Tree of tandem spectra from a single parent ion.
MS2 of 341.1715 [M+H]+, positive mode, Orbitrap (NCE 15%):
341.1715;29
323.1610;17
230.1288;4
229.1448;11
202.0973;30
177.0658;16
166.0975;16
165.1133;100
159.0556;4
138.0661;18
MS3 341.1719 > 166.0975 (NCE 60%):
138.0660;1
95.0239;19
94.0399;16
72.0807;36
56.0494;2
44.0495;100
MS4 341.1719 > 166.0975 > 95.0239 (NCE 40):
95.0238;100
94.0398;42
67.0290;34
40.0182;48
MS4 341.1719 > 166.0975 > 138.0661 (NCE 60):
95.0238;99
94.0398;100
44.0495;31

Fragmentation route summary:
C17H21N6O2+ -(C9H9N3O)-> C8H12N3O+ -(C4H9N)-> C4H3N2O+
C17H21N6O2+ -(C9H9N3O)-> C8H12N3O+ -(C2H4)-> C6H8N3O+
- Formula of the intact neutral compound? C17H20N6O2
- Top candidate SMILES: CCN(CCNC(=O)c1ccn[nH]1)C(=O)c1cc(C)cc2cn[nH]c12
